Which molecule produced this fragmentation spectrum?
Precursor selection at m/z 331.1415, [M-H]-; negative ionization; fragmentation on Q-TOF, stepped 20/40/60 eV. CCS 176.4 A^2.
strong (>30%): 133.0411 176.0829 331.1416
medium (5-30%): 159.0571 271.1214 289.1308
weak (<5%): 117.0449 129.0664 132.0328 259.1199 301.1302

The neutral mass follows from [M-H]- as 331.1415 + 1.0073 = 332.1488 Da.
Searched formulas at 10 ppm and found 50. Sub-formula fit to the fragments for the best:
C16H20N4O4 +1.0 ppm, 99%
C14H22F2N4OS +1.6 ppm, 98%
C13H21FN4O5 -2.5 ppm, 95%
C10H21N8O3P +4.1 ppm, 99%
Result: C16H20N4O4 (+1.0 ppm, RDBE 9). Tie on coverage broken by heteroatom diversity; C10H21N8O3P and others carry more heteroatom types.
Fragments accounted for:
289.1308 C14H17N4O3-, loss of ketene (C2H2O)
271.1214 C14H15N4O2-, loss of C2H4O2
176.0829 C9H10N3O-, loss of C7H9NO3
159.0571 C9H7N2O-, loss of C7H12N2O3
133.0411 C7H5N2O-, loss of C9H14N2O3
Fragment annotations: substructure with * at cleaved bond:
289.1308 *N1CCOCC1C(=O)NCCn1c(=O)[nH]c2ccccc21
176.0829 *NCCn1c(=O)[nH]c2ccccc21
159.0571 *CCn1c(=O)[nH]c2ccccc21
133.0411 *n1c(=O)[nH]c2ccccc21
So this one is 4-acetyl-N-[2-(2-oxo-2,3-dihydro-1H-1,3-benzodiazol-1-yl)ethyl]morpholine-3-carboxamide, C16H20N4O4, with SMILES CC(=O)N1CCOCC1C(=O)NCCn1c(=O)[nH]c2ccccc21.
